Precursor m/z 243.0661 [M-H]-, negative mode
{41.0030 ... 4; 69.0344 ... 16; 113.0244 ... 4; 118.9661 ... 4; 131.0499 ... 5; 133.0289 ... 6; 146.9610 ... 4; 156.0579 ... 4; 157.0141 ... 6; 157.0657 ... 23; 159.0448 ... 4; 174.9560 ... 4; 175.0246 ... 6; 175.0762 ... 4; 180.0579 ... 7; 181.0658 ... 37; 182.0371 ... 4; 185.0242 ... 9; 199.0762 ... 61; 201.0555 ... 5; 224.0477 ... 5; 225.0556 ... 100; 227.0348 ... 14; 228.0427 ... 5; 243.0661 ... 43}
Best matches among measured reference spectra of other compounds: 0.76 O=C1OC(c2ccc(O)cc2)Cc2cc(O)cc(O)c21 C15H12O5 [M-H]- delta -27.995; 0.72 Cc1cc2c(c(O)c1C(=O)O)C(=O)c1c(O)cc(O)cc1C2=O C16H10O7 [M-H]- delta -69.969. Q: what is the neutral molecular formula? C14H12O4. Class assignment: Phenylpropanoids and polyketides > Stilbenes. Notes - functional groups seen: phenol; benzene ring. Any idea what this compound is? Gnetol. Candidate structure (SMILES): C(=Cc1c(O)cccc1O)c1cc(O)cc(O)c1. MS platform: Orbitrap ID-X, MSn scans merged into one pseudo-MS2. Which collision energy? stepped or merged NCE 20/30/40/60.
